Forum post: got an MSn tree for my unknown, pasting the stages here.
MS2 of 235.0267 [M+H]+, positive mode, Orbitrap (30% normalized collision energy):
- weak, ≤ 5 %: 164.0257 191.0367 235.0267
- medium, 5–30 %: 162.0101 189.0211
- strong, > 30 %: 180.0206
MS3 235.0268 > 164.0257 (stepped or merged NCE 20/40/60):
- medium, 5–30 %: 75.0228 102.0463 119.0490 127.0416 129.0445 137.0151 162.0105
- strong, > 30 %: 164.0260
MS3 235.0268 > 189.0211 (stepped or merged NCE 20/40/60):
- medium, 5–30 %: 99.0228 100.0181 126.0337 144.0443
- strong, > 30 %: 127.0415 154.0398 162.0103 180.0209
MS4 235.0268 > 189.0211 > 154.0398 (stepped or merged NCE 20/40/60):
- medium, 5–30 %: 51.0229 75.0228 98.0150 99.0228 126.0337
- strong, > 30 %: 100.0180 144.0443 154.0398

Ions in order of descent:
C11H8ClN2O2+ -(CH2O2)-> C10H6ClN2+
{"formula": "C11H7ClN2O2", "smiles": "O=C(O)c1cc(-c2ccccc2Cl)ncn1"}
